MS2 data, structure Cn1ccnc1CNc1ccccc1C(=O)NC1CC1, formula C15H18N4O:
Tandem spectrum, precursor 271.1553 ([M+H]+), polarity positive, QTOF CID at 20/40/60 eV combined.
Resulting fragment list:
mz,intensity
77.0388,2
95.0609,100
132.0449,7
188.1182,2
214.0977,19
271.1554,11
